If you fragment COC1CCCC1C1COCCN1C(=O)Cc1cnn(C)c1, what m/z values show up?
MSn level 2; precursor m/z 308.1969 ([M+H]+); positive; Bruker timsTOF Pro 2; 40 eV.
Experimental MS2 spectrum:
86.061 871 C4H8NO+
95.061 999 C5H7N2+
123.056 286 C6H7N2O+
154.123 388 C9H16NO+
166.098 168 C8H12N3O+
Ion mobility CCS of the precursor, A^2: 170.6
